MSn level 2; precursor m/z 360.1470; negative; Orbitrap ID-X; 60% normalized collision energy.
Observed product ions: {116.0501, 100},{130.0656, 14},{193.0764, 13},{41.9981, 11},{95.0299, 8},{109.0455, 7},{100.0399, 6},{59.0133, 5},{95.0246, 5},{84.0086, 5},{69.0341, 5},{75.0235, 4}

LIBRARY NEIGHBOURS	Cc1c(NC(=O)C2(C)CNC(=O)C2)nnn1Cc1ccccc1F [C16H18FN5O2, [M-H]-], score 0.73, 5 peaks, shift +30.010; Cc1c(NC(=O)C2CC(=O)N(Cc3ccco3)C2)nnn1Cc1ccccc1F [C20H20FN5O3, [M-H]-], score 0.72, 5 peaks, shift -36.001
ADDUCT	[M-H]-
FORMULA	C17H20FN5O3
FRAGMENTS	109.0455 C7H6F-; 95.0299 C6H4F-; 41.9981 CNO-
SMILES	CC(=O)N1CC(O)CC1C(=O)Nc1nnn(Cc2ccccc2F)c1C
